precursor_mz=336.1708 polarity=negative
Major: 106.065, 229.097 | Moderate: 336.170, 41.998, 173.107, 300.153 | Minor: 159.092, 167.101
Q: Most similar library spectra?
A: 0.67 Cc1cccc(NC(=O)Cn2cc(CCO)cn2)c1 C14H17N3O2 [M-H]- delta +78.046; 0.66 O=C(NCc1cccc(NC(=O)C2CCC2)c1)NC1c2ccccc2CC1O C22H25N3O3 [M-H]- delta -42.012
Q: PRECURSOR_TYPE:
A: [M-H]-
Q: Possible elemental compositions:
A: C15H24ClN7 (-0.3 ppm), C15H23F4N3O (+1.0 ppm), C12H24F5N3O2 (-2.3 ppm), C20H23N3O2 (-2.8 ppm), C13H28N3O5P (+4.2 ppm); 15 CHNOPSFCl formulas within 5 ppm
Q: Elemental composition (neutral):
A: C20H23N3O2
Q: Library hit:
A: 3-[1-(3,4-DIMETHYLPHENYL)-2-OXOPYRROLIDIN-3-YL]-1-(2-METHYLPHENYL)UREA
Q: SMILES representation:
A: Cc1ccc(N2CCC(NC(=O)Nc3ccccc3C)C2=O)cc1C
Q: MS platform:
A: Orbitrap ID-X
Q: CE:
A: NCE 30%
